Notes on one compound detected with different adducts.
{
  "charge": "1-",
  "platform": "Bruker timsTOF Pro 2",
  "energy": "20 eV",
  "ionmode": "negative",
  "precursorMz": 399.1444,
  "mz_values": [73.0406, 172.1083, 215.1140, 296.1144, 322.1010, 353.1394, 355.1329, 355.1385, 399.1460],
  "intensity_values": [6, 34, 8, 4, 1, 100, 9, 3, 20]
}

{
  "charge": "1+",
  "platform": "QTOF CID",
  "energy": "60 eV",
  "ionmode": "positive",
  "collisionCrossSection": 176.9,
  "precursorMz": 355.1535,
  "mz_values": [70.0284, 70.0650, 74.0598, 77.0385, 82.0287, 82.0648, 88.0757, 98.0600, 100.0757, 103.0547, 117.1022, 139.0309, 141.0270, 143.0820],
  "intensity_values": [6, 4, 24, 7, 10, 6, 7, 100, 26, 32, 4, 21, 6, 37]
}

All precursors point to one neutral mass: 354.1462 from 399.1444 as [M+HCOO]-, 354.1462 from 355.1535 as [M+H]+.
Formula: C16H23ClN4O3
Fragments: from the [M+HCOO]- precursor, 353.1394 C16H22ClN4O3-, 296.1144 C14H19ClN3O2-, 215.1140 C8H15N4O3-, 172.1083 C7H14N3O2-, 73.0406 C2H5N2O-
Smiles: CNC(=O)NCC1CN(C(=O)NCCc2cccc(Cl)c2)CCO1
